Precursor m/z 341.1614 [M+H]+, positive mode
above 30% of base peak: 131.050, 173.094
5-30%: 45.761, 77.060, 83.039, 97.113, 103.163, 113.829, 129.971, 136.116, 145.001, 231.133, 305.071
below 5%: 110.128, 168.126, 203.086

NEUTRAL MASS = 340.1535
FORMULA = C18H20N4O3
PRECURSOR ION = C18H21N4O3+
FRAGMENTS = 131.050 C9H7O+
SMILES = Cc1noc(C2CN(C(=O)c3oc4ccccc4c3C)CCN2C)n1
INSTRUMENT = Bruker timsTOF Pro 2
COLLISION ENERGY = 20 eV
CCS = 262.2
